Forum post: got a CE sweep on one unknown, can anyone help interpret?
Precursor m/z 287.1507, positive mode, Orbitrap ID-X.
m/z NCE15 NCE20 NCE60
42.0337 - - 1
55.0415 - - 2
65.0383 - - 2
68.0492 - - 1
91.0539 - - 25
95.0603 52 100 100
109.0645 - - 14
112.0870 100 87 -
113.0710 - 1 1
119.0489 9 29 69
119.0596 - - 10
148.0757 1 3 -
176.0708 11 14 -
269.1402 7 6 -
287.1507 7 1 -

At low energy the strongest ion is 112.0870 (C5H10N3+), but at high energy 95.0603 (C5H7N2+) outgrows it.
Determine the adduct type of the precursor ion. [M+H]+
Main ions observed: 176.0708 C10H10NO2+, 119.0489 C8H7O+, 112.0870 C5H10N3+, 95.0603 C5H7N2+, 91.0539 C7H7+
Candidate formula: C15H18N4O2
Molecular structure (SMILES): c1cn(C)nc1CNC(=O)CNC(=O)c1ccc(C)cc1
